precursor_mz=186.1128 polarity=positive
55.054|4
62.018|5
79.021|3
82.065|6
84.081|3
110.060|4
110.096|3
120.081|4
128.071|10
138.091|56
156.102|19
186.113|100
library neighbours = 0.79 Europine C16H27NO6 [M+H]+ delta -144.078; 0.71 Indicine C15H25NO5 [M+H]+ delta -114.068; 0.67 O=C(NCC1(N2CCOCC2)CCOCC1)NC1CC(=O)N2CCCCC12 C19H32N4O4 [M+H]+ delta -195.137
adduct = [M+H]+
candidate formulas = C9H15NO3 (+1.8 ppm)
formula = C9H15NO3
precursor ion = C9H16NO3+
fragments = 156.102 C8H14NO2+, 138.091 C8H12NO+, 128.071 C6H10NO2+
neutral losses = CH2O (formaldehyde) to 156.102
class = Quinuclidines / Quinuclidones
name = prima-1
smiles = O=C1C2CCN(CC2)C1(CO)CO
instrument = Orbitrap ID-X
collision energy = NCE 20/45/60 merged
